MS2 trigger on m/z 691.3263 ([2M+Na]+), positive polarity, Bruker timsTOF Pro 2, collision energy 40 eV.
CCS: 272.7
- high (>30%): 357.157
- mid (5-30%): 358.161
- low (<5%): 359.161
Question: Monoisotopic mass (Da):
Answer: 334.1681
Question: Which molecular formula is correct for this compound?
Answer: C21H22N2O2
Question: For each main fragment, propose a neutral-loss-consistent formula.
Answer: 357.157 C21H22N2NaO2+
